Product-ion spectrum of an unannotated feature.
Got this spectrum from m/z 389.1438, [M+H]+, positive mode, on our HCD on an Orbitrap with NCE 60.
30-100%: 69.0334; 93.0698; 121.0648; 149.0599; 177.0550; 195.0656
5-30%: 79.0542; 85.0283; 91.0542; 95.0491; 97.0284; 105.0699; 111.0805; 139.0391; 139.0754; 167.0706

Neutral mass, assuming [M+H]+: 389.1438 - 1.0073 = 388.1365 Da.
Only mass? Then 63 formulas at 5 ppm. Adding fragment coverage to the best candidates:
C11H17FN10O5 -0.6 ppm, 100%
C17H24O10 -1.1 ppm, 100%
C16H19F3N4O4 +1.8 ppm, 100%
C14H16N10O4 +2.4 ppm, 100%
Coverage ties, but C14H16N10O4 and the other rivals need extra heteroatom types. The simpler C17H24O10 is right (-1.1 ppm; RDBE 6).
Proposed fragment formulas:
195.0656 C10H11O4+, loss of C7H14O6
177.0550 C10H9O3+, loss of C7H16O7
149.0599 C9H9O2+, loss of C8H16O8
93.0698 C7H9+, loss of C10H16O10
69.0334 C4H5O+, loss of C13H20O9
Structural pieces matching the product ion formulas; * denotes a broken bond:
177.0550 *C(=O)C1=COC(*)C2C(C)CC(=O)C12
149.0599 *C1=COC(*)C2C(C)CC(=O)C12
69.0334 *C(=O)CC(*)C
Final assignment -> Verbenalin, C17H24O10, OCC1OC(OC2OC=C(C(=O)OC)C3C(=O)CC(C)C23)C(O)C(O)C1O
Biosynthetic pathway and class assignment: Terpenoids; Monoterpenoids; Iridoids monoterpenoids
Which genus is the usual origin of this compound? Verbena
